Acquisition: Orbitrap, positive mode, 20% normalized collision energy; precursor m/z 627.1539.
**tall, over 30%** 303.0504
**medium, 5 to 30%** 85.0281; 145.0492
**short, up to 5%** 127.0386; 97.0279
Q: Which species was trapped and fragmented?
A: [M+H]+
Q: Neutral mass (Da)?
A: 626.1483
Q: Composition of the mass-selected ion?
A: C27H31O17+
Q: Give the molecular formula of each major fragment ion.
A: 303.0504 C15H11O7+, 145.0492 C6H9O4+, 85.0281 C4H5O2+
Q: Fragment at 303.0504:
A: C15H11O7+
Q: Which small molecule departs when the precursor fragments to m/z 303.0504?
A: C12H20O10
Q: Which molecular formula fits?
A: C27H30O17
Q: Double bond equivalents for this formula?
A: 13
Q: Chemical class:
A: Flavonoid glycosides
Q: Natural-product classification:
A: Shikimates and Phenylpropanoids / Flavonoids / Flavonols
Q: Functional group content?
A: phenol; alcohol; glycoside; benzene ring
Q: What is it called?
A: Baimaside
Q: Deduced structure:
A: O=c1c(OC2OC(CO)C(O)C(O)C2OC2OC(CO)C(O)C(O)C2O)c(-c2ccc(O)c(O)c2)oc2cc(O)cc(O)c12
